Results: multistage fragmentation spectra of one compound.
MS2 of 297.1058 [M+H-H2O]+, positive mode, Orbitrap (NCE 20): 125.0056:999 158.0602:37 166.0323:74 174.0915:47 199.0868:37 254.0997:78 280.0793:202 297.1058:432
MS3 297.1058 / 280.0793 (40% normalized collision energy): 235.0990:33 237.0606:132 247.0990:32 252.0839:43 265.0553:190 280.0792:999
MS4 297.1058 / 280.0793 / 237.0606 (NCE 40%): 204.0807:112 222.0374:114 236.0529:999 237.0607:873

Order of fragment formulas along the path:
C17H17N2OS+, minus H3N gives C17H14NOS+, minus C2H3O gives C15H11NS+
Formula	C17H18N2O2S
Smiles	s1cc(C)cc1C(=O)NCC(O)c1cn(C)c2ccccc12
